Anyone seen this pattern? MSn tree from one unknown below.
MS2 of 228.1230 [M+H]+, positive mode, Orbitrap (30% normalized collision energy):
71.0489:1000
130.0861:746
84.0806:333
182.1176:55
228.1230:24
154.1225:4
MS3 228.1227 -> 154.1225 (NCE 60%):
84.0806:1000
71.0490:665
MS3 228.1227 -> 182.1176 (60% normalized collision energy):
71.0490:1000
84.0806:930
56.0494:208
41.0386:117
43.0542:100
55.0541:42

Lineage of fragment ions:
C11H18NO4+ -(C2H2O3)-> C9H16NO+
C11H18NO4+ -(CH2O2)-> C10H16NO2+
1. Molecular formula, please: C11H17NO4
2. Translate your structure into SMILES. O=C(O)C1CCCCN1C(=O)C1CCCO1
